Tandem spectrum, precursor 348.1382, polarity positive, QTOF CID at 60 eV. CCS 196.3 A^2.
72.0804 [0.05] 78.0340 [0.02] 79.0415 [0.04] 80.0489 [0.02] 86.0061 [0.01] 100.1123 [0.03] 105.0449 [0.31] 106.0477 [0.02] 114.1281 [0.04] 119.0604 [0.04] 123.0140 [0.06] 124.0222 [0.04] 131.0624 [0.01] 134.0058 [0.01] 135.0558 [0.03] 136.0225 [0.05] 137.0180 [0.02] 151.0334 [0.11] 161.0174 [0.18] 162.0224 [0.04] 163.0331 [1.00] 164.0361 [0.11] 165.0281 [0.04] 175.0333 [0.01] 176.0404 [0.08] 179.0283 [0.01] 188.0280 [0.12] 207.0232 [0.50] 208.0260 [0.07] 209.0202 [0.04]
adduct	[M+H]+
formula	C17H21N3O3S
fragments	176.0404 C9H8N2S+; 163.0331 C8H7N2S+; 161.0174 C8H5N2S+
rdbe	9
groups	ester, amide, pyridine, thiazole
smiles	CC(C)N(C(=O)COC(=O)c1cnc(-c2ccncc2)s1)C(C)C
name	[bis(propan-2-yl)carbamoyl]methyl 2-(pyridin-4-yl)-1,3-thiazole-5-carboxylate
